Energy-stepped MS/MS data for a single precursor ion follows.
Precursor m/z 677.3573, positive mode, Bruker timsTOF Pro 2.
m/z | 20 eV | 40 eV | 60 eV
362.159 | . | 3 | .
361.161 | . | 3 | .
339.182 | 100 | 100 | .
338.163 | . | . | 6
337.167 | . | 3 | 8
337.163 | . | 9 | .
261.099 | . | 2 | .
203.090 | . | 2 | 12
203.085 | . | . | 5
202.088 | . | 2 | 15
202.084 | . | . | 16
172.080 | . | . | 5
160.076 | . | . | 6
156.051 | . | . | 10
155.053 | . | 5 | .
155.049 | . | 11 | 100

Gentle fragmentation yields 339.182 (C19H23N4O2+) as the main ion, while stronger fragmentation makes 155.049 (C11H7O+) the main ion.
What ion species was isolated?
[2M+H]+
Peak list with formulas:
339.182 C19H23N4O2+; 155.049 C11H7O+
Which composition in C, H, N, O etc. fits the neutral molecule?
C19H22N4O2
Proposed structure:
n1c(C(C)(C)NC(=O)c2ccc3ccccc3c2)noc1CN(C)C
